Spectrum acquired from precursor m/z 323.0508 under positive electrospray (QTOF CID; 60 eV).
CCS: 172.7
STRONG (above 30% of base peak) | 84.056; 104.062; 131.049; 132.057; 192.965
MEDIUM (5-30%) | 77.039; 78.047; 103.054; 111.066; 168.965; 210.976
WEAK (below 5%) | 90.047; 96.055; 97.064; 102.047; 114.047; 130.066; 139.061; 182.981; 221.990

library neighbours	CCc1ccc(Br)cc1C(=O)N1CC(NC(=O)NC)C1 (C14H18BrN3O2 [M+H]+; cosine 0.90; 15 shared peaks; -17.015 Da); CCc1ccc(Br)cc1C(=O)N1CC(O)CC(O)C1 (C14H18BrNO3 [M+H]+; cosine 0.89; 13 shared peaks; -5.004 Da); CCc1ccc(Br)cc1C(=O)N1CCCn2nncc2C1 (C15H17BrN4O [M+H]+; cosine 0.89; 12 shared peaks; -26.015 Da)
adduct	[M+H]+
neutral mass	322.0429
formula	C13H15BrN4O
smiles	CCc1ccc(Br)cc1C(=O)NCc1cnnn1C
name	5-bromo-2-ethyl-N-[(1-methyl-1H-1,2,3-triazol-5-yl)methyl]benzamide
